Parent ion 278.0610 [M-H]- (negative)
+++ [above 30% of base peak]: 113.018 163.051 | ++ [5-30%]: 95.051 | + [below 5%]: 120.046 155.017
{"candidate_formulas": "C12H13N3O3S (+1.8 ppm), C9H11F6NO2 (-4.0 ppm), C15H9F4N (+4.2 ppm); 39 CHNOPSFCl formulas within 10 ppm", "formula": "C12H13N3O3S", "precursor_ion": "C12H12N3O3S-", "fragments": "113.018 C4H5N2S-, 95.051 C6H7O-", "smiles": "NC(=O)Cc1csc(NC(=O)CCc2ccco2)n1", "instrument": "Bruker timsTOF Pro 2", "collision_energy": "40 eV", "ccs": "167.2"}
